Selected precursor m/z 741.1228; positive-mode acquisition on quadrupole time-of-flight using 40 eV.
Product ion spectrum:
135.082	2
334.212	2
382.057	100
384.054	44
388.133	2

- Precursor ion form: [2M+Na]+
- What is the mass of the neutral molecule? 359.0673
- Provide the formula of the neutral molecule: C17H14ClN3O4
- What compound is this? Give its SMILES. O=C(CCn1[nH]c(=O)c2ccccc2c1=O)Nc1cccc(Cl)c1O
- Library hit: N-(3-chloro-2-hydroxyphenyl)-3-(1,4-dioxo-1,2,3,4-tetrahydrophthalazin-2-yl)propanamide
